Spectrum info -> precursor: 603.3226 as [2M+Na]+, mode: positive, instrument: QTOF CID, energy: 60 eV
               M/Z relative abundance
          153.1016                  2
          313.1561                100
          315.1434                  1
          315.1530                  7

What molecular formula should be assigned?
C13H26N2O3S
What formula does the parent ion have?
C26H52N4NaO6S2+
Write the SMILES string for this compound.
CCCNC(=O)C(C)NS(=O)(=O)CC1CCCCC1
Name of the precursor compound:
2-(cyclohexylmethanesulfonamido)-N-propylpropanamide
